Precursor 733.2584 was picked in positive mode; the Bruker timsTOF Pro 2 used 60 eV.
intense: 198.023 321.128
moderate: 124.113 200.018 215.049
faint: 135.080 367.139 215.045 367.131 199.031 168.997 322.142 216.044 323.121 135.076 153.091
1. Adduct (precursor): [2M+H]+
2. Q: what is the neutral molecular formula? C17H22N2O5S
3. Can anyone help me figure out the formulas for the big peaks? 198.023 C8H8NO3S+; 135.080 C9H11O+; 124.113 C8H14N+
4. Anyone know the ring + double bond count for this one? 8
5. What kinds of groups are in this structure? carboxylic acid, amide, sulfonamide, benzene ring, pyrrolidine
6. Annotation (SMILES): c1cc(C(=O)N2C(C(=O)O)CC3CCCCC32)cc(S(=O)(=O)NC)c1
7. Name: 1-[3-(methylsulfamoyl)benzoyl]-octahydro-1H-indole-2-carboxylic acid
